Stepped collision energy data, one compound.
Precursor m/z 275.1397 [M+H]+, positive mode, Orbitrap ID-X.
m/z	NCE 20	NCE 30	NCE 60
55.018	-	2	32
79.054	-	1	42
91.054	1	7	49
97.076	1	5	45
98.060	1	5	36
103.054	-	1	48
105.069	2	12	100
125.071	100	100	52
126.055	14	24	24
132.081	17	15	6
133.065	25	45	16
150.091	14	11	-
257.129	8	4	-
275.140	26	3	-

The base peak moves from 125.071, C6H9N2O+, at the lowest energy to 105.069, C8H9+, at the highest.
FRAGMENTS	150.091 C9H12NO+, 133.065 C9H9O+, 132.081 C9H10N+, 126.055 C6H8NO2+, 125.071 C6H9N2O+, 105.069 C8H9+, 103.054 C8H7+, 98.060 C5H8NO+
FORMULA	C15H18N2O3
SMILES	O=C(CC1CCNC1=O)NC1(c2ccccc2)COC1
